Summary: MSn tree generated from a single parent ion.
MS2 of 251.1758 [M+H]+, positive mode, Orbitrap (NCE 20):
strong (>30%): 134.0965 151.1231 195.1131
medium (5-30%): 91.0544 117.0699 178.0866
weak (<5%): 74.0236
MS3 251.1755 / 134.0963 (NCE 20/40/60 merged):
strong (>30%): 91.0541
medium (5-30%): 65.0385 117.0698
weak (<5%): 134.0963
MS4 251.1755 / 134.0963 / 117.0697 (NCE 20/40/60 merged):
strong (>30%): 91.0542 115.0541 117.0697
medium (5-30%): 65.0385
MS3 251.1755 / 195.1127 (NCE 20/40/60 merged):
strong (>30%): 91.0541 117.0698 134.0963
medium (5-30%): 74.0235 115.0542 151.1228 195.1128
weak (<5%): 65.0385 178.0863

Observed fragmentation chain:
C14H23N2O2+, minus C5H11NO2 gives C9H12N+, minus H3N gives C9H9+
C14H23N2O2+, minus C4H8 gives C10H15N2O2+
1. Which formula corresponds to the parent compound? C14H22N2O2
2. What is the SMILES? CC(C)(C)OC(=O)NCC(N)Cc1ccccc1
